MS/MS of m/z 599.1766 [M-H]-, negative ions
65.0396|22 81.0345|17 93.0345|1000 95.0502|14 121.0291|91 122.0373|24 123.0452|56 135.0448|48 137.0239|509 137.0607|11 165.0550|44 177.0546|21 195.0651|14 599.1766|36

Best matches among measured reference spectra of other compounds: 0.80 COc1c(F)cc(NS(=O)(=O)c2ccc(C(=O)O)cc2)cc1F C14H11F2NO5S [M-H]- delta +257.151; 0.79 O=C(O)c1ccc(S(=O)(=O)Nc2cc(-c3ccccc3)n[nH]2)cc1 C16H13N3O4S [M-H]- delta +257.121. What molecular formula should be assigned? C30H32O13. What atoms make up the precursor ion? C30H31O13-. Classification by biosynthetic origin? Terpenoids / Monoterpenoids. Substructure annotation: ester; phenol; alcohol; glycoside; benzene ring. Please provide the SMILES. CC12CC3(O)OC(O1)C1(COC(=O)c4ccc(O)cc4)C3CC21OC1OC(COC(=O)c2ccccc2)C(O)C(O)C1O. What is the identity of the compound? Benzoyloxypaeoniflorin. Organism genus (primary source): Paeonia. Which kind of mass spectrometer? Orbitrap ID-X, MSn scans merged into one pseudo-MS2. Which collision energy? merged NCE 20/30/40/45/60.
